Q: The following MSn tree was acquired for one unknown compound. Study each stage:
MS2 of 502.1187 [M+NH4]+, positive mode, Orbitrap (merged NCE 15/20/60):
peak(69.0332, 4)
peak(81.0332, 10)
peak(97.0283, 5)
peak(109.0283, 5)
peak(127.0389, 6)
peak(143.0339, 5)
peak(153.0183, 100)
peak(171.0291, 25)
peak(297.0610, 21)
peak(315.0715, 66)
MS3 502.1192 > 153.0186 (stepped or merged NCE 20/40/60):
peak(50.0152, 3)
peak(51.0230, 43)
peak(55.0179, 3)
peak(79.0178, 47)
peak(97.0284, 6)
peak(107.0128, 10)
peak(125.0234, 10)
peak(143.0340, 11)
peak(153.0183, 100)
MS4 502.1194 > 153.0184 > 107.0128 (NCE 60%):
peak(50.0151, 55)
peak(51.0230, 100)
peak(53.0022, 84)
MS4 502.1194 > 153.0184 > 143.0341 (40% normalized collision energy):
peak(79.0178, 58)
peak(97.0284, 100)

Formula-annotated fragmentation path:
C20H24NO14+ -(C13H19NO10)-> C7H5O4+ -(CH2O2)-> C6H3O2+
Formula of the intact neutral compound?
C20H20O14
Class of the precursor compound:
Tannins
What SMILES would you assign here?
O=C(OCC1OC(OC(=O)c2cc(O)c(O)c(O)c2)C(O)C(O)C1O)c1cc(O)c(O)c(O)c1
Name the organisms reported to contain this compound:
Phyllanthus emblica, Terminalia chebula and others
